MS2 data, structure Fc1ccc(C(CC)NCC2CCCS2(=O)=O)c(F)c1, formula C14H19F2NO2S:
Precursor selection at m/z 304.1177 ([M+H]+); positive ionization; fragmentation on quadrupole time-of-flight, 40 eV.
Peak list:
mass/charge	rel_int	label
127.036	100	C7H5F2+
133.033	3	C5H9O2S+
150.059	8	C5H12NO2S+
155.068	4	C9H9F2+
Collision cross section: 165.9
